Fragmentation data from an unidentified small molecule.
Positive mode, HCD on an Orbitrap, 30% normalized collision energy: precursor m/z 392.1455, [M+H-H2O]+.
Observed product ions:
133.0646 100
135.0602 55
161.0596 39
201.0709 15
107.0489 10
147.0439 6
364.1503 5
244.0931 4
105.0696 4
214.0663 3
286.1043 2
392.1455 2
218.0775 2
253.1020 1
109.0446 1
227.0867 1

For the [M+H-H2O]+ case the neutral comes to 392.1455 + 17.0033 = 409.1488 Da.
Taking C24H21F2NO3 from the 71 candidates at 5 ppm (-0.4 ppm error, RDBE 14).
Assigned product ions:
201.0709 C13H10FO+, loss of C11H10FNO
161.0596 C10H9O2+, loss of C14H11F2N
135.0602 C9H8F+, loss of C15H12FNO2
133.0646 C9H9O+, loss of C15H11F2NO
107.0489 C7H7O+, loss of C17H13F2NO
The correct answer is Ezetimibe, C24H21F2NO3, SMILES O=C1C(CCC(O)c2ccc(F)cc2)C(c2ccc(O)cc2)N1c1ccc(F)cc1.
